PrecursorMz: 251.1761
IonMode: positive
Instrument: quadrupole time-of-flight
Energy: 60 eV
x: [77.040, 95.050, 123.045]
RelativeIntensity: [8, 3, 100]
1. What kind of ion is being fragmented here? [M+H]+
2. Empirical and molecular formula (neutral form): C14H22N2O2
3. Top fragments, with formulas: 123.045 C7H7O2+, 95.050 C6H7O+, 77.040 C6H5+
4. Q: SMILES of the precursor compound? Cc1coc(C(=O)N2CCCC(N(C)C)C2)c1C
